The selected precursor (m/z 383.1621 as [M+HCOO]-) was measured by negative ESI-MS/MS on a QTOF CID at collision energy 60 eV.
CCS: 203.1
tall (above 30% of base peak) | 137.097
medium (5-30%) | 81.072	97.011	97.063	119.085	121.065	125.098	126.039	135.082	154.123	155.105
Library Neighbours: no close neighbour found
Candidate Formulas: C18H24F2N2S (+3.2 ppm), C17H26N2O3S (-7.4 ppm), C17H23F5O (-8.9 ppm); 45 CHNOPSFCl formulas within 10 ppm
Formula: C17H26N2O3S
Smiles: Cc1cscc1CNC(=O)NCC1CCC2(CCOCC2)C1O
Name: 1-({1-hydroxy-8-oxaspiro[4.5]decan-2-yl}methyl)-3-[(4-methylthiophen-3-yl)methyl]urea
